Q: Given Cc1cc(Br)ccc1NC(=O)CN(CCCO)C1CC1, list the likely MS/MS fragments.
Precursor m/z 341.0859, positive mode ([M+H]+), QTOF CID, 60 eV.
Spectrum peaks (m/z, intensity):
70.0654;18  82.0654;4  84.0810;100  90.0470;5  107.0732;5  118.0658;28  119.0730;24  168.9660;7  185.9909;4  197.9918;34
Ion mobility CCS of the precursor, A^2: 173.8
